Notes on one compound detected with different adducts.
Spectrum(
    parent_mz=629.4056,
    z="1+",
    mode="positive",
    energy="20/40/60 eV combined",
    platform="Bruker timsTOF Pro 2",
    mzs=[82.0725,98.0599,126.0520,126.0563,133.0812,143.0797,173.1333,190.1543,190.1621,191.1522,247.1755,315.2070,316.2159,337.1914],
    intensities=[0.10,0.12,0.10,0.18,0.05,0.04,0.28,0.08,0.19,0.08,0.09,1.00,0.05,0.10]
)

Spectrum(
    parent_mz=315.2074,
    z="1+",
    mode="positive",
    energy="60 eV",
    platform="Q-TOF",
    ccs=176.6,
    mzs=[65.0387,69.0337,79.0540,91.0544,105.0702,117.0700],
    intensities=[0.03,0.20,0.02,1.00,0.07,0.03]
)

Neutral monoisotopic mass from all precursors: 314.1992 from 629.4056 as [2M+H]+, 314.2001 from 315.2074 as [M+H]+.
1. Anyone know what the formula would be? C19H26N2O2
2. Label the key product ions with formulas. from the [M+H]+ precursor, 105.0702 C8H9+, 91.0544 C7H7+, 69.0337 C4H5O+
3. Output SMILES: C1CC1C(=O)NCC(=O)NC1CCCCC1Cc1ccccc1
